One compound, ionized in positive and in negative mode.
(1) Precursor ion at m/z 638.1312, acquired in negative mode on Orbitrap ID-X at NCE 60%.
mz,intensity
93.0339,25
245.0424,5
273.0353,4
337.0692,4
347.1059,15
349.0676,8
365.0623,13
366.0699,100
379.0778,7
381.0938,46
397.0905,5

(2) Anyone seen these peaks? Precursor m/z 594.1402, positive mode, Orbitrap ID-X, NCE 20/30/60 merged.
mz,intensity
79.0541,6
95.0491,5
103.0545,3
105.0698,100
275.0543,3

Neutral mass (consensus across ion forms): 593.1330 from 638.1312 as [M+HCOO]-; 593.1329 from 594.1402 as [M+H]+
Q: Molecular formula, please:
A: C34H27NO5S2
Q: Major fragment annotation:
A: from the [M+H]+ precursor, 105.0698 C8H9+, 95.0491 C6H7O+, 79.0541 C6H7+
Q: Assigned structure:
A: COc1ccc(C(=O)c2ccccc2-c2ccc3c(c2)S(=O)(=O)Cc2cc(C(=O)NCc4ccc(C)cc4)sc2-3)cc1
